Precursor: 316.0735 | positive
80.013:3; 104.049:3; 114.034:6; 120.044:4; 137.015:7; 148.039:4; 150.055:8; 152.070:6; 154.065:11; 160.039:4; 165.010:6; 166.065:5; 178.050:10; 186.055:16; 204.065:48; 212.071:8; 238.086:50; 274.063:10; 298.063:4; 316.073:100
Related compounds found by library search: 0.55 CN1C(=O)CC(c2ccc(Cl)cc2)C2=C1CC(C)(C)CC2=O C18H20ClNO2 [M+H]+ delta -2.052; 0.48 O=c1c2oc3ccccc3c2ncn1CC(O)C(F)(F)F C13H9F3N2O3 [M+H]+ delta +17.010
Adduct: [M+H]+
Which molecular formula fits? C17H14ClNO3
Determine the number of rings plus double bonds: 11
What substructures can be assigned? lactam; benzene ring; aryl chloride
Candidate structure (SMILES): O=C1CC(c2ccccc2Cl)c2cc3c(cc2N1)OCCO3
Which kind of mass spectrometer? Orbitrap ID-X, MSn scans merged into one pseudo-MS2
CE: merged NCE 20/40/45/60
